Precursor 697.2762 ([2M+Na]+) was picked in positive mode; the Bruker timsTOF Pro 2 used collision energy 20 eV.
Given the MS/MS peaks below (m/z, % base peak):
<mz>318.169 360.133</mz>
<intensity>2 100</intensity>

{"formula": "C19H19N3O3"}
